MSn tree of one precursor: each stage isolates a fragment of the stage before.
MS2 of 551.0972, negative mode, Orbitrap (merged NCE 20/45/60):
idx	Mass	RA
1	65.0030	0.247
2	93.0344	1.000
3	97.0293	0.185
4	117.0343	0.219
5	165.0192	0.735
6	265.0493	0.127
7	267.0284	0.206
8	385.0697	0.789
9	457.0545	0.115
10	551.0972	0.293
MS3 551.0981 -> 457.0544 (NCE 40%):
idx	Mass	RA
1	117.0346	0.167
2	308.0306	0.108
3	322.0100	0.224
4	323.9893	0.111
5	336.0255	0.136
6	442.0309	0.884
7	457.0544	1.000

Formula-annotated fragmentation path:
C31H19O10- -(C6H6O)-> C25H13O9-
State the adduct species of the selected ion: [M-H]-. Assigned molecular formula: C31H20O10. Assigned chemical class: Biflavonoids and polyflavonoids. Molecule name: 3-[5,7-dihydroxy-2-(4-hydroxyphenyl)-4-oxochromen-8-yl]-5-hydroxy-2-(4-hydroxyphenyl)-7-methoxychromen-4-one. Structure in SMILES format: COc1cc(O)c2c(=O)c(-c3c(O)cc(O)c4c(=O)cc(-c5ccc(O)cc5)oc34)c(-c3ccc(O)cc3)oc2c1.
